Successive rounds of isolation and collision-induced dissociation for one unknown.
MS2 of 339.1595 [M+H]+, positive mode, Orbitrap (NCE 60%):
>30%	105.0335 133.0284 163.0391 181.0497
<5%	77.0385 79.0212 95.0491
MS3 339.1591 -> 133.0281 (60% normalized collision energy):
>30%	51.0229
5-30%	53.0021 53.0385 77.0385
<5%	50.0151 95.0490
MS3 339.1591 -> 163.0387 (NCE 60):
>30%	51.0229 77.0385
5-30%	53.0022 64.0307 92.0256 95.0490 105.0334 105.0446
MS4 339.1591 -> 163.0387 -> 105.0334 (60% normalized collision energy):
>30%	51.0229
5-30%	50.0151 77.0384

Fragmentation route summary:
C21H23O4+ -(C13H18O2)-> C8H5O2+
C21H23O4+ -(C12H16O)-> C9H7O3+ -(C2H2O2)-> C7H5O+
{"formula": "C21H22O4", "class": "Linear 1,3-diarylpropanoids", "np_class": "Shikimates and Phenylpropanoids > Flavonoids > Chalcones", "name": "4-Hydroxyderricin", "smiles": "COc1ccc(C(=O)C=Cc2ccc(O)cc2)c(O)c1CC=C(C)C"}
